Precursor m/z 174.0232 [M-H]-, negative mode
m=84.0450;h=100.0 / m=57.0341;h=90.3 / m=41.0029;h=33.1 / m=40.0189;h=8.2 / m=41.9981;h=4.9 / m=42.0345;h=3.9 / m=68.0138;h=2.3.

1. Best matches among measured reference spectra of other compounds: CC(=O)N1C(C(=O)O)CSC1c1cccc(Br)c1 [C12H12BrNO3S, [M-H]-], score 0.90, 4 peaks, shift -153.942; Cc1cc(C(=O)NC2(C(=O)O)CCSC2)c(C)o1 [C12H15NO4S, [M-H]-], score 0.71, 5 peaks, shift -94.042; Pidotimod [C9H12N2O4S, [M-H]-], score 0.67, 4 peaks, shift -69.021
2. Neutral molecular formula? C6H9NO3S
3. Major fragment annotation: 84.0450 C4H6NO-, 57.0341 C3H5O-, 42.0345 C2H4N-, 41.9981 CNO-, 41.0029 C2HO-, 40.0189 C2H2N-
4. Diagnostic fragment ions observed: 41.9981 = cyanate
5. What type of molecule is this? Organic acids and derivatives > Carboxylic acids and derivatives > Amino acids, peptides, and analogues
6. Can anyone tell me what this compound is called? 3-acetylthiazolidine-4-carboxylic acid
7. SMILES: CC(=O)N1CSCC1C(=O)O
8. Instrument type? Orbitrap ID-X
9. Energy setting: 60% (normalized)
